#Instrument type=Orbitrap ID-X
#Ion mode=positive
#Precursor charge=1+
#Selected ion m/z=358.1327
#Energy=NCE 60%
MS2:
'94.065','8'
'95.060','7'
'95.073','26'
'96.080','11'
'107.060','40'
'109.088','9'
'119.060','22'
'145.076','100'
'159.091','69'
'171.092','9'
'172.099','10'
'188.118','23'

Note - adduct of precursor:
[M+H]+
What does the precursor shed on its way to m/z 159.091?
C9H10ClNO2
What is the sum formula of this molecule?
C19H20ClN3O2
2D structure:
O=C(COc1ccc(Cl)cc1)N1CCC2CN(c3ccccn3)CC21
